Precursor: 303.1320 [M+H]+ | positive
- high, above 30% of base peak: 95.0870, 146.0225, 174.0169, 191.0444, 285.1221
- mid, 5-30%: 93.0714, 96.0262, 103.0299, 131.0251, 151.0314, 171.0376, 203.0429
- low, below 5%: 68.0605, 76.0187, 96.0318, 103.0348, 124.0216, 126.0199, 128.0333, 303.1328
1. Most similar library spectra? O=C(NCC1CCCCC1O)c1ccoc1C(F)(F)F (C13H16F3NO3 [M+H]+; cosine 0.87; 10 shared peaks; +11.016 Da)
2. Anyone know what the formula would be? C14H17F3N2O2
3. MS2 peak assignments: 174.0169 C7H3F3NO+; 146.0225 C8H4NO2+; 95.0870 C7H11+
4. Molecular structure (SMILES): O=C(NCC(O)C1CCCC1)c1cccnc1C(F)(F)F
5. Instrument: Bruker timsTOF Pro 2
6. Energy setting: 20/40/60 eV combined
7. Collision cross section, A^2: 243.7
